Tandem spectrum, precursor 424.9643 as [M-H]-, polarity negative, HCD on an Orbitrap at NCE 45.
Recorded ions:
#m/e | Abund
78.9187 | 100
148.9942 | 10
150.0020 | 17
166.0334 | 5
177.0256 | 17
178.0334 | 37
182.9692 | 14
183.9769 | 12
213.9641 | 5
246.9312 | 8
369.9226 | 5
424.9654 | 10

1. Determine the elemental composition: C16H15BrN2O3S2
2. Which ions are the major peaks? 182.9692 C6H3N2OS2-, 178.0334 C9H8NOS-, 177.0256 C9H7NOS-, 150.0020 C7H4NOS-, 78.9187 Br-
3. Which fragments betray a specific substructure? 78.9187 = bromide
4. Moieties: aniline nitrogen; sulfonamide; benzene ring; thiophene; aryl bromide
5. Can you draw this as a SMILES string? CCc1cc(-c2csc(S(=O)(=O)Nc3ccc(C)cc3Br)c2)on1
